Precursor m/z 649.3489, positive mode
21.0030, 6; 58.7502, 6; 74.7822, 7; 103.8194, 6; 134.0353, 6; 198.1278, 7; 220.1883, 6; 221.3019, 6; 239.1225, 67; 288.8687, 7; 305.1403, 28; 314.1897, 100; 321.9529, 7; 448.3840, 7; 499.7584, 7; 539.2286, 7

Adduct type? [2M+Na]+
Based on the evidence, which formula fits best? C18H23N3O2
Output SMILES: CCOc1ccccc1C(C)NC(=O)c1cnn2c1CCCC2
Assigned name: N-[1-(2-ethoxyphenyl)ethyl]-4H,5H,6H,7H-pyrazolo[1,5-a]pyridine-3-carboxamide
Which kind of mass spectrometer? Bruker timsTOF Pro 2
CE: 20 eV
CCS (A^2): 244.1
